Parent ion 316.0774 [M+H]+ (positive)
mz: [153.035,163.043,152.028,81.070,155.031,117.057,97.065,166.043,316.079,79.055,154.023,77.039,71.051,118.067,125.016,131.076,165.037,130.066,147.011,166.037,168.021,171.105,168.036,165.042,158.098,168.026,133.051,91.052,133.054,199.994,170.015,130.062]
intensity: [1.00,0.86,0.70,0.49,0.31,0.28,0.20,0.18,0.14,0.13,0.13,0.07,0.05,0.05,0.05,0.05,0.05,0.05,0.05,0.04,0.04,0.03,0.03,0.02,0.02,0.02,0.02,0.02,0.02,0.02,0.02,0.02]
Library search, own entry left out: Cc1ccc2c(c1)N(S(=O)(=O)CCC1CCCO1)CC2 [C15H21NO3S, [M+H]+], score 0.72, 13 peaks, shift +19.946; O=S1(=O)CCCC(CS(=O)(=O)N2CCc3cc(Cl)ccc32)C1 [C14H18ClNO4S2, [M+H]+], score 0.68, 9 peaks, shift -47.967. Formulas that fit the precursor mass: C11H13N3O8 (-0.4 ppm), C14H18ClNO3S (+1.7 ppm), C12H20ClF2NS2 (+2.4 ppm); 63 CHNOPSFCl formulas within 10 ppm. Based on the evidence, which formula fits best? C14H18ClNO3S. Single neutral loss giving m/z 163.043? C8H8ClN. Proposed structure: O=S(=O)(CCC1CCCO1)N1CCc2c(Cl)cccc21. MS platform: Bruker timsTOF Pro 2. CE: 20/40/60 eV combined. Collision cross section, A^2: 164.9.
